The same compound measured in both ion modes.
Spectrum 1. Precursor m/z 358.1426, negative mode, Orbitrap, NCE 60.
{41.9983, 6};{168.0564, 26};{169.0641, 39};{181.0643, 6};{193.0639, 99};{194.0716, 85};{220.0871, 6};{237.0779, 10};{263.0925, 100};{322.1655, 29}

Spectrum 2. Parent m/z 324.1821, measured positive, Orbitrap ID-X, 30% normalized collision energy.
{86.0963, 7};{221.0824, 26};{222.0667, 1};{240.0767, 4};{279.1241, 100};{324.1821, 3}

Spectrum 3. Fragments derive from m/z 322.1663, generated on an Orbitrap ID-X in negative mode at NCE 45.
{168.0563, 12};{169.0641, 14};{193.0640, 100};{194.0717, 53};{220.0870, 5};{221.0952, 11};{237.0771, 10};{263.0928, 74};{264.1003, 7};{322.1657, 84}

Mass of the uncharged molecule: 323.1732 from 358.1426 as [M+Cl]-; 323.1748 from 324.1821 as [M+H]+; 323.1736 from 322.1663 as [M-H]-.
What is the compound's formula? C18H21N5O. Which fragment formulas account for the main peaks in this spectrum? from the [M-H]- precursor, 263.0928 C15H11N4O-, 194.0717 C12H8N3-, 193.0640 C12H7N3-, 169.0641 C10H7N3-, 168.0563 C10H6N3-. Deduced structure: c1cc(-c2nc3c(C(=O)NC(C)CN(C)C)cccc3[nH]2)ccn1.
